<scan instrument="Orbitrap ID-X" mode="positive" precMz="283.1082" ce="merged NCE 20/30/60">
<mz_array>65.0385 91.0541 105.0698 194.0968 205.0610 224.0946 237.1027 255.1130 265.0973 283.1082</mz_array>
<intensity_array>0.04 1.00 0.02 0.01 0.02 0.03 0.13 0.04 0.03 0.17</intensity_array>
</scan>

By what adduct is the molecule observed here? [M+H]+
Candidate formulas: C16H14N2O3 (+1.7 ppm), C8H15F5N2O3 (+2.3 ppm), C13H18ClF3O (+3.9 ppm), C15H19ClO3 (-4.8 ppm); 17 CHNOPSFCl formulas within 5 ppm
Which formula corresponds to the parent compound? C16H14N2O3
Major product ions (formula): 255.1130 C15H15N2O2+; 237.1027 C15H13N2O+; 91.0541 C7H7+
What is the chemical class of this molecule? Organoheterocyclic compounds > Benzopyrazoles > Indazoles
Which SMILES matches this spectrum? O=C(O)COc1nn(Cc2ccccc2)c2ccccc12
Identified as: bendazac
